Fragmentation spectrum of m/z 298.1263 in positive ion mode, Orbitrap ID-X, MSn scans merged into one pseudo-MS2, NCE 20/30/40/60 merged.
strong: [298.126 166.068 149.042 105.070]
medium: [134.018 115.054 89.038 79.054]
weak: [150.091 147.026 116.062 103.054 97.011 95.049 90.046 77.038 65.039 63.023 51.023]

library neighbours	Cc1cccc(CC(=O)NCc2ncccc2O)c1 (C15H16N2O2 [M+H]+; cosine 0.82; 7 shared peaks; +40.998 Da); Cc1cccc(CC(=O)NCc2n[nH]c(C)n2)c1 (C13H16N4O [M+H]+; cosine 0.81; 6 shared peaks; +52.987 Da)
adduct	[M+H-H2O]+
candidate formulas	C18H21NO2S (+0.9 ppm), C13H16F3N5O (-3.5 ppm), C9H22ClN5O5 (-4.3 ppm), C12H24Cl2FN3O (+4.9 ppm); 18 CHNOPSFCl formulas within 5 ppm
formula	C18H21NO2S
fragments	166.068 C9H12NS+; 149.042 C9H9S+; 134.018 C8H6S+; 116.062 C9H8+; 115.054 C9H7+; 105.070 C8H9+; 89.038 C7H5+; 79.054 C6H7+
groups	amide; alcohol; benzene ring; thiophene
smiles	Cc1cccc(CC(=O)NCC2(O)CCCc3sccc32)c1
